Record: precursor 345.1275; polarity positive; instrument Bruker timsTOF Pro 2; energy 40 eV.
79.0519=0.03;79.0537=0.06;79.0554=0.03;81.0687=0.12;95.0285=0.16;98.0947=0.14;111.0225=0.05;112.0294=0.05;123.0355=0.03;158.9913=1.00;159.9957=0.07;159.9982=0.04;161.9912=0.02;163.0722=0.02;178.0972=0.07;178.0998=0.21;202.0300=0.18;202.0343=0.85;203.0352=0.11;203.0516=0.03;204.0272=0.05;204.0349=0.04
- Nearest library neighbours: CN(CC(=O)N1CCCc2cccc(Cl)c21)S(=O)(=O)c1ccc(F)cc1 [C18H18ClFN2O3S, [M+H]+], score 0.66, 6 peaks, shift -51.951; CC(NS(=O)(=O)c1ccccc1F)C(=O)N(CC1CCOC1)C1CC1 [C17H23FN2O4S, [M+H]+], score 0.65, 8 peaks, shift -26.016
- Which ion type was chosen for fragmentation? [M+H]+
- Formulas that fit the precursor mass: C15H21FN2O4S (-1.1 ppm), C15H27ClF2S2 (-2.5 ppm), C14H20N2O8 (-5.1 ppm), C15H18F2N2O5 (+5.4 ppm), C9H19F2N6O4P (+8.4 ppm); 81 CHNOPSFCl formulas within 10 ppm
- Give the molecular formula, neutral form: C15H21FN2O4S
- Note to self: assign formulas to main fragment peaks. 202.0343 C8H9FNO2S+, 158.9913 C6H4FO2S+, 98.0947 C6H12N+, 95.0285 C6H4F+, 81.0687 C6H9+
- Elucidated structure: C1(CO)(CCNC(=O)C(C)NS(=O)(=O)c2ccccc2F)CC1
